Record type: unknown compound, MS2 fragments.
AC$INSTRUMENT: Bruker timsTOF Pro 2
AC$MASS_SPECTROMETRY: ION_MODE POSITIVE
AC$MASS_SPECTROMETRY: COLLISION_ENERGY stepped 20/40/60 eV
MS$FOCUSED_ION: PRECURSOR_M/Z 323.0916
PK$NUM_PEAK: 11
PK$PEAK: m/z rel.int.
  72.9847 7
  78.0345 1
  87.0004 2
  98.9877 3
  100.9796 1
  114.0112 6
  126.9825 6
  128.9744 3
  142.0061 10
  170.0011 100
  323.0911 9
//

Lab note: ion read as [M+H]+, so M = 323.0916 - 1.0073 = 322.0843 Da.
Even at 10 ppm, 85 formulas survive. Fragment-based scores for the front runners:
C12H14N6O3S -1.5 ppm, 100%
C14H15ClN4O3 +3.3 ppm, 100%
C13H15N4O4P +3.8 ppm, 100%
C14H15ClN4O3 and C12H14N6O3S tie on the fragments. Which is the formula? C14H15ClN4O3 (+3.3 ppm, RDBE 9).
Proposed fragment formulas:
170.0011 C7H5ClNO2+, loss of C7H11N3O
142.0061 C6H5ClNO+, loss of C8H11N3O2
114.0112 C5H5ClN+, loss of C9H11N3O3
98.9877 C4H2ClN+, loss of C10H14N3O3
Interpreted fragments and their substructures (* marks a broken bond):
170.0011 *C(=O)c1cnc(OC)c(Cl)c1
142.0061 *c1cnc(OC)c(Cl)c1
114.0112 *c1cnc(*)c(Cl)c1
The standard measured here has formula C14H15ClN4O3 and structure COc1ncc(C(=O)N2CCC(c3nc(C)no3)C2)cc1Cl.
